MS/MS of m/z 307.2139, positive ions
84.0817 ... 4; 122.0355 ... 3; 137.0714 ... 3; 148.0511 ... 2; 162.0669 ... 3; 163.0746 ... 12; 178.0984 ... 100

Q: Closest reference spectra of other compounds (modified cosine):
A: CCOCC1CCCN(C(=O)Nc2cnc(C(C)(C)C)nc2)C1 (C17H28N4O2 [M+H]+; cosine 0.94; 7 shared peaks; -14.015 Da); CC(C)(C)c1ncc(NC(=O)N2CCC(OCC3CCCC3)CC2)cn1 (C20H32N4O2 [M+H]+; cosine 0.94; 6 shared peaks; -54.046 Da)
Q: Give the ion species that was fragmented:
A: [M+H]+
Q: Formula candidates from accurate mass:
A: C9H26N10S (+1.2 ppm), C14H31N2O3P (-2.0 ppm), C16H26N4O2 (+3.4 ppm), C16H34OS2 (+5.0 ppm), C11H27ClN8 (+6.2 ppm); 12 CHNOPSFCl formulas within 10 ppm
Q: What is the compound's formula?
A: C16H26N4O2
Q: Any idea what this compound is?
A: N-(2-tert-butylpyrimidin-5-yl)-3-ethoxypiperidine-1-carboxamide
Q: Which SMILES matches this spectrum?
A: CCOC1CCCN(C(=O)Nc2cnc(C(C)(C)C)nc2)C1
Q: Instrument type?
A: Bruker timsTOF Pro 2
Q: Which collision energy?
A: 40 eV
Q: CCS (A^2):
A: 179.2
